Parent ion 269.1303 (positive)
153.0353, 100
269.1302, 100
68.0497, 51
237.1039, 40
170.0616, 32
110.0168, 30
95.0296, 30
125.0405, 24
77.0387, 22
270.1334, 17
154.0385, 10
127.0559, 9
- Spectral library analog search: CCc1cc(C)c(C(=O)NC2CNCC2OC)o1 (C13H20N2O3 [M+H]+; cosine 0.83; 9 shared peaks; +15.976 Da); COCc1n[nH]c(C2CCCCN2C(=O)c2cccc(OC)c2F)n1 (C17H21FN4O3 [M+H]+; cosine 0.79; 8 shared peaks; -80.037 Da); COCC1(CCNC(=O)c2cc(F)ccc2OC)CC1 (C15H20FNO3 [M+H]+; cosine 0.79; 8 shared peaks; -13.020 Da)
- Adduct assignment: [M+H]+
- Which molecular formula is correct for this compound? C13H17FN2O3
- Top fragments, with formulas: 237.1039 C12H14FN2O2+, 170.0616 C8H9FNO2+, 153.0353 C8H6FO2+, 110.0168 C6H3FO+, 68.0497 C4H6N+
- Candidate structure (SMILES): COc1cccc(C(=O)NC2CNCC2OC)c1F
- What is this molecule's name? 2-fluoro-3-methoxy-N-(4-methoxypyrrolidin-3-yl)benzamide
- Which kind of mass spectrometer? Bruker timsTOF Pro 2
- Which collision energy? stepped 20/40/60 eV
- Collision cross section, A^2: 162.2
